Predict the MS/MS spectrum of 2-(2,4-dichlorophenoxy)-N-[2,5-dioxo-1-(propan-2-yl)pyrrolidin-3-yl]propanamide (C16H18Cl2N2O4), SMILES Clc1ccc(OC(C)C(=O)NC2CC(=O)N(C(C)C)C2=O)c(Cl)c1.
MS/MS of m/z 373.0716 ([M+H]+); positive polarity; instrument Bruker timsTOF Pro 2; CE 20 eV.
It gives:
strong (>30%): 183.1133 188.9873
medium (5-30%): 157.0976 211.1081 260.0243 373.0719
